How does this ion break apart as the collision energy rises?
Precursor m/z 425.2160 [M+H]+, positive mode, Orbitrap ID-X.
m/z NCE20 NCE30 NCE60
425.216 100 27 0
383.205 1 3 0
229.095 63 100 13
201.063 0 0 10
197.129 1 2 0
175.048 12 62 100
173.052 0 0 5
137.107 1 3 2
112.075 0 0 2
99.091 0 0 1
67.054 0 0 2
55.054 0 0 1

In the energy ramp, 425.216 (C21H28F3N4O2+) starts as the base peak and 175.048 (C7H6F3N2+) ends as it.
Question: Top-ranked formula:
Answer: C21H27F3N4O2
Question: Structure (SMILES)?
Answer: CC(=O)N1CCN(CC#CCOC2CCN(c3cccc(C(F)(F)F)n3)CC2)CC1
